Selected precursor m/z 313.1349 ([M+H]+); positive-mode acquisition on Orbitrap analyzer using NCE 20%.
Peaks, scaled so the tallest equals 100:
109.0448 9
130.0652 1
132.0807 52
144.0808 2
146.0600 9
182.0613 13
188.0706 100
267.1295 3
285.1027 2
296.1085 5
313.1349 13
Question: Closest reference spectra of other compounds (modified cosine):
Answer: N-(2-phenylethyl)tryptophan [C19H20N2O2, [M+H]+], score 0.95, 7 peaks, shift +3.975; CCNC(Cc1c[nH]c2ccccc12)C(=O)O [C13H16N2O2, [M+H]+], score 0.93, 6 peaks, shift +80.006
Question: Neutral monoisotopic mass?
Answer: 312.1274
Question: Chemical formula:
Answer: C18H17FN2O2
Question: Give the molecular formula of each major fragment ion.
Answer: 188.0706 C11H10NO2+, 182.0613 C9H9FNO2+, 132.0807 C9H10N+
Question: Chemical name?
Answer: N-(2-fluorobenzyl)tryptophan
Question: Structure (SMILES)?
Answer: O=C(O)C(Cc1c[nH]c2ccccc12)NCc1ccccc1F
